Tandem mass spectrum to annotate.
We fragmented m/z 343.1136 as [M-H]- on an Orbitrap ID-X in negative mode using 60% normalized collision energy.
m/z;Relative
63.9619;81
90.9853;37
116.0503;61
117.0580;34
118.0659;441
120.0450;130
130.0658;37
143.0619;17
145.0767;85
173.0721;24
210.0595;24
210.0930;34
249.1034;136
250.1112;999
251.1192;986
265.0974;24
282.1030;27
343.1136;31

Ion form [M-H]-; neutral M computed as 343.1136 + 1.0073 = 344.1209.
Formula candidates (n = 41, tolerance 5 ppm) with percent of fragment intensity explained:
C13H15F3N6O2 +0.1 ppm, 95%
C15H21FN2O4S +0.8 ppm, 97%
C18H20N2O3S +4.1 ppm, 99%
Result: C18H20N2O3S explains the most MS/MS signal at +4.1 ppm, RDBE 10.
Interpretation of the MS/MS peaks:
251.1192 C16H15N2O-, loss of C2H4O2S
250.1112 C16H14N2O-, loss of C2H5O2S
249.1034 C16H13N2O-, loss of C2H6O2S
120.0450 C7H6NO-, loss of C11H13NO2S
118.0659 C8H8N-, loss of C10H11NO3S
Structural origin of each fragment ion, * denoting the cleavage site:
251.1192 *Nc1ccc2c(c1)CN(C(=O)c1ccccc1)CC2
250.1112 *Nc1ccc2c(c1)CN(C(=O)c1ccccc1)CC2
249.1034 *Nc1ccc2c(c1)CN(C(=O)c1ccccc1)CC2
120.0450 *N(*)C(=O)c1ccccc1
Annotation: c1c(NS(=O)(=O)CC)ccc2c1CN(C(=O)c1ccccc1)CC2, C18H20N2O3S
